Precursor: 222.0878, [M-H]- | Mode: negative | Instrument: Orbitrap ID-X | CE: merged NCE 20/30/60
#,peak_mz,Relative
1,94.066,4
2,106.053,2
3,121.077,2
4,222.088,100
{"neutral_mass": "223.0957", "candidate_formulas": "C5H14ClN7O (+1.1 ppm), C8H15F2N3S (-1.8 ppm), C10H13N3O3 (-2.8 ppm)", "formula": "C10H13N3O3", "precursor_ion": "C10H12N3O3-", "rdbe": "6", "smiles": "CN1C(=O)CC(C(=O)O)C1c1cnn(C)c1"}
